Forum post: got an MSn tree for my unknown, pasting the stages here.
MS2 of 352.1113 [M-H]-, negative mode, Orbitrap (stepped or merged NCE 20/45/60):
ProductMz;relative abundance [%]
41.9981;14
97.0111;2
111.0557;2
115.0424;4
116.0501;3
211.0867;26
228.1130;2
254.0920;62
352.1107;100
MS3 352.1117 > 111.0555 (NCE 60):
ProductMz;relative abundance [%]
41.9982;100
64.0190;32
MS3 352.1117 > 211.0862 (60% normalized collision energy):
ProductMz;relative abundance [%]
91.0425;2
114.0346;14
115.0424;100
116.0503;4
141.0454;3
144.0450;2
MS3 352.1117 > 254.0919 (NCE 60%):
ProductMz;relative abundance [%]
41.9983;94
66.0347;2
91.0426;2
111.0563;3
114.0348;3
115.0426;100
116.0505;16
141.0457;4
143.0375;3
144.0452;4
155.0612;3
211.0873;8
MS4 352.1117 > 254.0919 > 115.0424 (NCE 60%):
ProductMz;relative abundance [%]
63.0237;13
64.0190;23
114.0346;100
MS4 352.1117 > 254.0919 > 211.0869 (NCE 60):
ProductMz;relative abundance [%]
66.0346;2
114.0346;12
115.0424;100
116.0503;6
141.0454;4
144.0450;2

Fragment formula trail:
C19H18N3O2S- -(C14H11NOS)-> C5H7N2O-
C19H18N3O2S- -(C6H7NOS)-> C13H11N2O-
C19H18N3O2S- -(C5H6S)-> C14H12N3O2- -(C6H7N2O2)-> C8H5N-
C19H18N3O2S- -(C5H6S)-> C14H12N3O2- -(CHNO)-> C13H11N2O-
Question: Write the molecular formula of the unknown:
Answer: C19H19N3O2S
Question: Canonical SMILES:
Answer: O=C(Cc1ccsc1)NC1CCN(C(=O)c2ccc3cc[nH]c3c2)C1
